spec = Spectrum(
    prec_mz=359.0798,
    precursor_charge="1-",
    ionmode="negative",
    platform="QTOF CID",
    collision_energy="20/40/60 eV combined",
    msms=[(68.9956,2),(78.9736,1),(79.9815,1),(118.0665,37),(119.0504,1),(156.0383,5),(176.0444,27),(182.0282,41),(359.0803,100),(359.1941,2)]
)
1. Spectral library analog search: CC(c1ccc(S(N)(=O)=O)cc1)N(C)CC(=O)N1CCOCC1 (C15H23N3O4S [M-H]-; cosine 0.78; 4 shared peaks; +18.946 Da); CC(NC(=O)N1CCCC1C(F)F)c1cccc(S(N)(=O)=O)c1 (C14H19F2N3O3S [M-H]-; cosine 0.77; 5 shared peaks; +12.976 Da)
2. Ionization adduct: [M-H]-
3. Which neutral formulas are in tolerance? C14H15F3N4O2S (+0.8 ppm), C17H20ClF2O2P (+3.7 ppm), C24H12N2O2 (-7.8 ppm); 126 CHNOPSFCl formulas within 10 ppm
4. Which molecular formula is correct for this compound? C14H15F3N4O2S
5. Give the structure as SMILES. FC(F)(F)c1ccnc(N(C)C(C)c2ccc(S(N)(=O)=O)cc2)n1
